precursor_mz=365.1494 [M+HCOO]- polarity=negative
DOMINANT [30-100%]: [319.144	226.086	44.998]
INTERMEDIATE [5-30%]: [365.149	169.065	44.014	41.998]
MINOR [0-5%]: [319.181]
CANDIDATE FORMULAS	C12H24N4O4S (-2.0 ppm), C12H21F5N2O2 (-3.5 ppm), C20H20N2O2 (-4.0 ppm), C16H16N8 (+4.4 ppm); 18 CHNOPSFCl formulas within 5 ppm
FORMULA	C20H20N2O2
FRAGMENTS	319.144 C20H19N2O2-; 226.086 C14H12NO2-; 169.065 C12H9O-; 44.014 CH2NO-; 41.998 CNO-
DIAGNOSTIC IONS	41.998 = cyanate
SMILES	c12ccccc1c(C(O)CCNC(=O)Nc1ccccc1)ccc2
INSTRUMENT	Orbitrap ID-X
COLLISION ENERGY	NCE 15
